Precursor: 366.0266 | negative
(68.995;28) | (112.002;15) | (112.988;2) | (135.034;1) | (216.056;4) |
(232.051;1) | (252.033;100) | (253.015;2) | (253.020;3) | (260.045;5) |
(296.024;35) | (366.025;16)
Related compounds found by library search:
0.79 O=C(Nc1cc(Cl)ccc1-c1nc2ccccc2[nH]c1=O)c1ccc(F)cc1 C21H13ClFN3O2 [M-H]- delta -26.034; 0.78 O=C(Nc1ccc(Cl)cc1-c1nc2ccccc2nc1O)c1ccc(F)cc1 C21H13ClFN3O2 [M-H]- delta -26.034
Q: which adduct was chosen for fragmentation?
[M-H]-
Empirical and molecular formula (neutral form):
C16H9ClF3N3O2
How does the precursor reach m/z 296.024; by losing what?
CHF3
Does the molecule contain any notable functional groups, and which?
amide, benzene ring, trifluoromethyl, aryl chloride
Proposed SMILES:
O=C(Nc1cc(Cl)ccc1-c1nc2ccccc2nc1O)C(F)(F)F
Instrument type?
Bruker timsTOF Pro 2
Energy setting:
40 eV
Collision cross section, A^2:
174.4
